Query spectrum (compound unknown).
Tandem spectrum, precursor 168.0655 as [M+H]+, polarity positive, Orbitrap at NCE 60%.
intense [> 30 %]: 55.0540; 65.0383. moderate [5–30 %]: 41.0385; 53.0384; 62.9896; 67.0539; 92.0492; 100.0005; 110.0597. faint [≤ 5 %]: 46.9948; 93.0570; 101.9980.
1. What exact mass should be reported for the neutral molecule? 167.0582
2. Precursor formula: C8H10NO3+
3. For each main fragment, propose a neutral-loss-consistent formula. 110.0597 C6H8NO+; 93.0570 C6H7N+; 92.0492 C6H6N+; 55.0540 C4H7+; 53.0384 C4H5+; 41.0385 C3H5+
4. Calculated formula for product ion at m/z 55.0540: C4H7+
5. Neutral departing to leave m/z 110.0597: C2H2O2
6. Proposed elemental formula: C8H9NO3
7. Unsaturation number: 5
8. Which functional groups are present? carboxylic acid
9. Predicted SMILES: O=C(O)c1coc(CC2CC2)n1
